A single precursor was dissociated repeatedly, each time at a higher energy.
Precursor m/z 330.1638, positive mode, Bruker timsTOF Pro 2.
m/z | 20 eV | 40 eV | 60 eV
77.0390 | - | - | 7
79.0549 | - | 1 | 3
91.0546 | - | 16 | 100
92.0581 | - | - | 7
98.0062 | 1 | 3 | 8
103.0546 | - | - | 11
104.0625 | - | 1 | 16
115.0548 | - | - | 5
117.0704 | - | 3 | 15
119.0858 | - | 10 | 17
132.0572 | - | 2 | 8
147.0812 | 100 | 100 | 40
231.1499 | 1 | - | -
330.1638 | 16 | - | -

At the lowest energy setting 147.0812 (C10H11O+) is the base peak; at the highest, 91.0546 (C7H7+) is.
- Give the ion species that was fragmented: [M+H]+
- Exercise: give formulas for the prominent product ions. 147.0812 C10H11O+; 119.0858 C9H11+; 117.0704 C9H9+; 104.0625 C8H8+; 103.0546 C8H7+; 91.0546 C7H7+
- Best-fit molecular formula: C18H23N3OS
- Best-matching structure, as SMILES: CC(C)c1ccc(C(=O)N2CCN(Cc3cncs3)CC2)cc1
